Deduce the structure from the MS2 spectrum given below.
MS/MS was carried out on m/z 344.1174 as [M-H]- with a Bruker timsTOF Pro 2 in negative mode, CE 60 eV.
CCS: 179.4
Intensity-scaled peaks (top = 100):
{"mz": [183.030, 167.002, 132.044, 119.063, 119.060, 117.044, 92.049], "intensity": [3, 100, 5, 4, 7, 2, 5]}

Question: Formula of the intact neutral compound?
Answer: C18H20ClN3O2
Question: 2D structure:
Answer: CC(=O)Nc1ccc(NCC(=O)NC(C)c2ccccc2)c(Cl)c1
Question: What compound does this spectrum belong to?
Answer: 2-[(2-chloro-4-acetamidophenyl)amino]-N-(1-phenylethyl)acetamide
